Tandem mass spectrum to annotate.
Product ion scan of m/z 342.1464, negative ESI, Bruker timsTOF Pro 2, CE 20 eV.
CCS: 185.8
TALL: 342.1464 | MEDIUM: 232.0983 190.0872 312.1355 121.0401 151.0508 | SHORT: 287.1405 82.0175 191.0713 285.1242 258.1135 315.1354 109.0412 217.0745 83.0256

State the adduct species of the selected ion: [M-H]-. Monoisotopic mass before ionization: 343.1532. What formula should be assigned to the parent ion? C18H20N3O4-. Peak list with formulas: 312.1355 C17H18N3O3-; 232.0983 C13H14NO3-; 190.0872 C11H12NO2-; 151.0508 C7H7N2O2-; 121.0401 C6H5N2O-. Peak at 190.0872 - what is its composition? C11H12NO2-. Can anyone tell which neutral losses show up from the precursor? CH2O (formaldehyde) to 312.1355. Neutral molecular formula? C18H21N3O4. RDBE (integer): 10. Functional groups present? amide, methoxy, benzene ring, pyrazole. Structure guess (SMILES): c1c(C(=O)NC2COCC2Oc2cn[nH]c2)ccc(OC)c1C1CC1.
